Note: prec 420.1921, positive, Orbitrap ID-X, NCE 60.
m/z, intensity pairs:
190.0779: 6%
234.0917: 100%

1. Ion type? [M+H-H2O]+
2. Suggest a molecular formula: C24H27N3O5
3. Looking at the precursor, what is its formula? C24H26N3O4+
4. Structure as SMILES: C1COCCN1Cc1ccc(C#Cc2ccc(C(=O)NC(C(=O)NO)C(C)O)cc2)cc1
